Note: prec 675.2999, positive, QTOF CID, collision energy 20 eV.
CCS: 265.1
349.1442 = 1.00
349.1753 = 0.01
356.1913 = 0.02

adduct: [2M+Na]+
formula: C15H20F2N4O2
